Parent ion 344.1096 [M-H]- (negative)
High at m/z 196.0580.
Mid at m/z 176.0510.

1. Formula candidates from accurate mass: C19H17F2NO3 (-2.2 ppm), C11H25Cl2N5OS (+3.4 ppm), C9H21ClFN7O2S (+5.4 ppm), C11H24FN3O4S2 (-6.8 ppm), C13H23F3NO2PS (+8.6 ppm); 72 CHNOPSFCl formulas within 10 ppm
2. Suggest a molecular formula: C19H17F2NO3
3. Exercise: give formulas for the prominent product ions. 196.0580 C10H8F2NO-
4. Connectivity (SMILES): O=C(O)C(CNC(=O)C1CC1c1cccc(F)c1F)c1ccccc1
5. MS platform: Bruker timsTOF Pro 2
6. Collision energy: 20 eV
7. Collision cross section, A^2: 193.1
